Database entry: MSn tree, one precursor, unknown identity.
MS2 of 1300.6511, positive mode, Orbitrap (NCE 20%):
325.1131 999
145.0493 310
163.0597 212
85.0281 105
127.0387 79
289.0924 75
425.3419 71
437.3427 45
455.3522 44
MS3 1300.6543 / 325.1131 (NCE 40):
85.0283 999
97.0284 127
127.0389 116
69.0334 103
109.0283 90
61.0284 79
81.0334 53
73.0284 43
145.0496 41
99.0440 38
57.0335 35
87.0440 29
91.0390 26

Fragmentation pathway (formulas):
C60H102NO29+, minus C48H81NO19 gives C12H21O10+
1. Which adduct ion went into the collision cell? [M+NH4]+
2. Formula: C60H98O29
3. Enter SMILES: CC1(C)CC2C3=CCC4C5(C)CCC(OC6OC(CO)C(O)C(OC7OC(CO)C(O)C(OC8OC(CO)C(O)C(OC9OC(COC%10OC(CO)C(O)C(O)C%10O)C(O)C(O)C9O)C8O)C7O)C6O)C(C)(C)C5CCC4(C)C3(C)CCC2(C(=O)O)CC1O
